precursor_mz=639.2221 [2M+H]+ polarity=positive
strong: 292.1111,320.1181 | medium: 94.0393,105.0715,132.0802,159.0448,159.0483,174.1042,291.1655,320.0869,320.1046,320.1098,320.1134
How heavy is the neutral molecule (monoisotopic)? 319.1069. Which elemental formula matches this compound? C17H13N5O2. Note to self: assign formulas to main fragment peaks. 320.1134 C17H14N5O2+; 159.0448 C10H7O2+; 132.0802 C9H10N+; 105.0715 C8H9+. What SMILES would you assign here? Cc1ccc2oc(C(=O)Nc3cccc(-c4nnn[nH]4)c3)cc2c1. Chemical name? 5-methyl-N-[3-(1H-1,2,3,4-tetrazol-5-yl)phenyl]-1-benzofuran-2-carboxamide. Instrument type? Bruker timsTOF Pro 2. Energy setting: stepped 20/40/60 eV.
